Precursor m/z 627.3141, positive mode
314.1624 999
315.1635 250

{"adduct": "[2M+H]+", "formula": "C16H19N5O2", "fragments": "314.1624 C16H20N5O2+", "instrument": "Bruker timsTOF Pro 2", "collision_energy": "20 eV", "ccs": "254.0"}
